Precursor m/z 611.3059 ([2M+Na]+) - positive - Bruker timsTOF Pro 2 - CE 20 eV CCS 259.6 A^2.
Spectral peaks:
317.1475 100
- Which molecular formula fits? C15H22N2O4
